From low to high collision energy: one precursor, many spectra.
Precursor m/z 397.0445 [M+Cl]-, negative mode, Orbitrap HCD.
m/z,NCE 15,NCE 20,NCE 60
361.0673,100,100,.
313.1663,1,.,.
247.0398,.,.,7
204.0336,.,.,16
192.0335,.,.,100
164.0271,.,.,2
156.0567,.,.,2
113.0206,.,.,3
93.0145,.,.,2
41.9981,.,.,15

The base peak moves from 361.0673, C17H12ClF2N4O-, at the lowest energy to 192.0335, C9H7ClN3-, at the highest.
Question: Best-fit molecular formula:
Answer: C17H13ClF2N4O
Question: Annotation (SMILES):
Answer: c1(-c2ccc(Cl)cc2)n[nH]c(CCNC(=O)c2cc(F)cc(F)c2)n1
